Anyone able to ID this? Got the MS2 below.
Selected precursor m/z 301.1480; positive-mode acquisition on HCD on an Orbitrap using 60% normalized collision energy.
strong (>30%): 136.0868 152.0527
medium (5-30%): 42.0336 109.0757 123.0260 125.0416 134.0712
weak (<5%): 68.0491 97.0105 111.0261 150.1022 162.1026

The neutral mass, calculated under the [M+H]+ assumption, is 301.1480 - 1.0073 = 300.1407 Da.
Within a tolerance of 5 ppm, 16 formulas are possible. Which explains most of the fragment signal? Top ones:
C16H20N4S -0.5 ppm, 100%
C13H18F2N4O2 +3.1 ppm, 59%
C13H21FN4OS -4.3 ppm, 100%
C18H21ClN2 +4.7 ppm, 16%
Result: C16H20N4S (-0.5 ppm, RDBE 9). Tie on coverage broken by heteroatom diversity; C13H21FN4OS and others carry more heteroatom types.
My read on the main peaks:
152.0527 C8H10NS+, loss of C8H11N3
136.0868 C7H10N3+, loss of C9H11NS
134.0712 C7H8N3+, loss of C9H13NS
125.0416 C7H9S+, loss of C9H12N4
123.0260 C7H7S+, loss of C9H14N4
109.0757 C6H9N2+, loss of C10H12N2S
42.0336 C2H4N+, loss of C14H17N3S
So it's Cc1ncnc(N2CC(N3CCc4sccc4C3)C2)c1C, which fits C16H20N4S.
